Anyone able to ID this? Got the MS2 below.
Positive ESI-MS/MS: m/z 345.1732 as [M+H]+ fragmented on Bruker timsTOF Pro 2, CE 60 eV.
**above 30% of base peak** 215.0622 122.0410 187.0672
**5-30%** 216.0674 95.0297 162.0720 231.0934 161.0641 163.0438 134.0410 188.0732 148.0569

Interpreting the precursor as [M+H]+ gives M = 345.1732 - 1.0073, i.e. 344.1659 Da.
Mass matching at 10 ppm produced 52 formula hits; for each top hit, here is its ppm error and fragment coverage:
C18H21FN4O2 +3.1 ppm, 90%
C11H29N4O4PS +3.5 ppm, 83%
C11H18F2N10O +7.6 ppm, 80%
m/z 95.0297: C6H4F+ (C18H21FN4O2); unassigned (C11H29N4O4PS).
Fragments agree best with C18H21FN4O2, which has 10 rings plus double bonds and a +3.1 ppm error.
Fragment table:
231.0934 C13H12FN2O+, loss of C5H10N2O
215.0622 C12H8FN2O+, loss of C6H14N2O
187.0672 C11H8FN2+, loss of C7H14N2O2
95.0297 C6H4F+, loss of C12H18N4O2
Annotation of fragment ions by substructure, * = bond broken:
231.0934 *C(=O)c1cnn(-c2ccc(F)cc2)c1C(C)C
95.0297 *c1ccc(F)cc1
Solution: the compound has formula C18H21FN4O2 and SMILES CC(C)c1c(C(=O)N2CCC(C(N)=O)C2)cnn1-c1ccc(F)cc1.
